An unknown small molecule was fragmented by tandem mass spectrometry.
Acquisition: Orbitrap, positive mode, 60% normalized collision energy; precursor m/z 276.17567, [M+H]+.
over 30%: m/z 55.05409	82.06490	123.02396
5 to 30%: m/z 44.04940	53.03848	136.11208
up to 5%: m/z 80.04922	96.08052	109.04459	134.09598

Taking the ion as [M+H]+, the neutral mass is 276.17567 - 1.0073 = 275.1684 Da.
My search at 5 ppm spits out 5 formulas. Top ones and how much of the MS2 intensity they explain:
C17H22FNO -0.5 ppm, 100%
C20H21N +3.6 ppm, 81%
C14H23F2NO2 -4.7 ppm, 80%
Second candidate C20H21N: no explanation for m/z 123.02396. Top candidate C17H22FNO: C7H4FO+.
The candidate C17H22FNO wins on explained fragment intensity; error -0.5 ppm, RDBE 7.
Proposed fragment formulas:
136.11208 C9H14N+, loss of C8H9FO
123.02396 C7H4FO+, loss of C10H19N
82.06490 C5H8N+, loss of C12H15FO
55.05409 C4H7+, loss of C13H16FNO
53.03848 C4H5+, loss of C13H18FNO
44.04940 C2H6N+, loss of C15H17FO
Fragments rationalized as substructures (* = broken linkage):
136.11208 *C1CCN(CC2CC2)CC1
123.02396 *C(=O)c1ccc(F)cc1
55.05409 *CC1CC1
53.03848 *CC1CC1
Conclusion: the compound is O=C(CC1CCN(CC2CC2)CC1)c1ccc(F)cc1, formula C17H22FNO.
Compound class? Organooxygen compounds / Carbonyl compounds
